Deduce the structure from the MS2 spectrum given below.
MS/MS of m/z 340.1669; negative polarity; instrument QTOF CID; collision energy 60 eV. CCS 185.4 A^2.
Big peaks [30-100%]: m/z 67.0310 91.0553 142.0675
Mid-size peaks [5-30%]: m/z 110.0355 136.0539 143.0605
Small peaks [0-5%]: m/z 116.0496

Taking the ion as [M-H]-, the neutral mass is 340.1669 + 1.0073 = 341.1742 Da.
The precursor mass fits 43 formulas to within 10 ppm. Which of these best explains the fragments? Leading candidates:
C19H23N3O3 +0.7 ppm, 100%
C12H23N9OS -1.3 ppm, 100%
C16H24FN3O4 -2.7 ppm, 100%
C14H24ClN7O +3.2 ppm, 100%
Fragment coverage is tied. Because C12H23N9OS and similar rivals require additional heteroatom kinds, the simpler C19H23N3O3 is chosen (+0.7 ppm; RDBE 10).
Annotated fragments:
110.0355 C4H4N3O-, loss of C15H18O2
91.0553 C7H7-, loss of C12H15N3O3
67.0310 C3H3N2-, loss of C16H19NO3
The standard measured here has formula C19H23N3O3 and structure CC1CCC(C(=O)O)CN1C(=O)c1ccn(CCc2ccccc2)n1.
Caveat: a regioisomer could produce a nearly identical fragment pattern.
